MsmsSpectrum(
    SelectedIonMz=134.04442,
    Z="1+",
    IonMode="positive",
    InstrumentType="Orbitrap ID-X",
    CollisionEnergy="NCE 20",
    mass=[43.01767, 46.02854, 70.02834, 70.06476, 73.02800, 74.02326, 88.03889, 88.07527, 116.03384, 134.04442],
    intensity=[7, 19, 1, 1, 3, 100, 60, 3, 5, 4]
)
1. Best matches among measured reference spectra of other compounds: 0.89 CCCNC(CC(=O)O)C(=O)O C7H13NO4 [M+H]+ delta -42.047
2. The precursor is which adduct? [M+H]+
3. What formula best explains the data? C4H7NO4
4. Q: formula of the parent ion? C4H8NO4+
5. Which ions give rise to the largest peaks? 88.03889 C3H6NO2+, 74.02326 C2H4NO2+, 46.02854 CH4NO+
6. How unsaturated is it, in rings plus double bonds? 2
7. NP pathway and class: Amino acids and Peptides / Small peptides
8. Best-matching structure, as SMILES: NC(CC(=O)O)C(=O)O
9. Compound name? L-aspartic acid
10. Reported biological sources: Caenorhabditis elegans, Homo sapiens, Escherichia coli, Chondria armata and others
